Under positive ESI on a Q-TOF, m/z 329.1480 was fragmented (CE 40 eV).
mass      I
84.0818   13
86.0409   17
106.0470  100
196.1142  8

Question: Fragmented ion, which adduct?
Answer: [M+H]+
Question: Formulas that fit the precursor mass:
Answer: C16H19F3N2O2 (+2.6 ppm), C10H22ClFN6O3 (-5.7 ppm), C18H26ClFS (-6.3 ppm); 50 CHNOPSFCl formulas within 10 ppm
Question: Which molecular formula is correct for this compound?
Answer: C16H19F3N2O2
Question: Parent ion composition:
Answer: C16H20F3N2O2+
Question: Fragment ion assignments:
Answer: 106.0470 C4H6F2N+, 86.0409 C4H5FN+, 84.0818 C5H10N+
Question: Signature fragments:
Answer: 84.0818 = tetrahydropyridinium (piperidine type)
Question: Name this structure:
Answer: 1-(4,4-difluoropyrrolidine-2-carbonyl)-4-(3-fluorophenoxy)piperidine
Question: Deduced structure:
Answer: O=C(C1CC(F)(F)CN1)N1CCC(Oc2cccc(F)c2)CC1
